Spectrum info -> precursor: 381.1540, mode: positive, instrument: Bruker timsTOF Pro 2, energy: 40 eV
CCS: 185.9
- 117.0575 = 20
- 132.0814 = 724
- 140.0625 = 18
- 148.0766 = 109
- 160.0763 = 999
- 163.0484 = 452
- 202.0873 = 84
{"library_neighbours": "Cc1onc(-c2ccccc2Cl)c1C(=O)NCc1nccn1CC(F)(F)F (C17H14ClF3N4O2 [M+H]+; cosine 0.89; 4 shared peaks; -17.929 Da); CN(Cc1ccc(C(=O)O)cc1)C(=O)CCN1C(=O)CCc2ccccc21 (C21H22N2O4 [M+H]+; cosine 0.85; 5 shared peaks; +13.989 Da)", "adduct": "[M+H]+", "candidate_formulas": "C19H23F2N2O2P (+0.5 ppm), C18H19F3N4O2 (+1.9 ppm), C10H23F3N6O4S (+3.6 ppm), C15H29ClF3O3P (-7.3 ppm), C16H21FN6O2S (+9.6 ppm); 112 CHNOPSFCl formulas within 10 ppm", "formula": "C18H19F3N4O2", "fragments": "202.0873 C12H12NO2+, 163.0484 C6H6F3N2+, 160.0763 C10H10NO+", "smiles": "Cn1cc(CNC(=O)CCN2C(=O)CCc3ccccc32)c(C(F)(F)F)n1", "name": "N-{[1-methyl-3-(trifluoromethyl)-1H-pyrazol-4-yl]methyl}-3-(2-oxo-1,2,3,4-tetrahydroquinolin-1-yl)propanamide"}
